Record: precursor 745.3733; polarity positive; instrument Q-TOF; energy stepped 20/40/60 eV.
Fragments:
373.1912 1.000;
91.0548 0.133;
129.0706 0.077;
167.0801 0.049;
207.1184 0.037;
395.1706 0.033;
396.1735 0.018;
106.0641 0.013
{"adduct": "[2M+H]+", "formula": "C24H24N2O2", "fragments": "373.1912 C24H25N2O2+; 207.1184 C16H15+; 167.0801 C8H11N2O2+; 129.0706 C10H9+; 91.0548 C7H7+", "smiles": "O=C(CCc1ccc(=O)[nH]c1)NC(c1ccccc1)C1CC1c1ccccc1"}
